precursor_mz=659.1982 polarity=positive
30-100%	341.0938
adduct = [2M+Na]+
formula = C16H18N2O3S
instrument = Bruker timsTOF Pro 2
collision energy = 60 eV
ccs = 290.5
